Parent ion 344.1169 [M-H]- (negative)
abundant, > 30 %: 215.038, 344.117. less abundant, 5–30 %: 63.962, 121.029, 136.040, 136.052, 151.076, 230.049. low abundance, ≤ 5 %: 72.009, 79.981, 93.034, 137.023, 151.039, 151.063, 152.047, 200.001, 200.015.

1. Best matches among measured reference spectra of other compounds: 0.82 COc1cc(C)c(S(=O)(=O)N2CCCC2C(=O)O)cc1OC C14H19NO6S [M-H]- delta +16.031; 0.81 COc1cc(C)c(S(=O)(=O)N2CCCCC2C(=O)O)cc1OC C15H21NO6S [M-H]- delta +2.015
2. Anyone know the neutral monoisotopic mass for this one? 345.1246
3. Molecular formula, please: C15H23NO6S
4. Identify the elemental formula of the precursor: C15H22NO6S-
5. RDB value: 5
6. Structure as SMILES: COc1cc(C)c(S(=O)(=O)NC(C(=O)O)C(C)(C)C)cc1OC
7. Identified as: (2S)-2-(4,5-dimethoxy-2-methylbenzenesulfonamido)-3,3-dimethylbutanoic acid
8. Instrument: Orbitrap ID-X
9. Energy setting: merged NCE 20/30/60
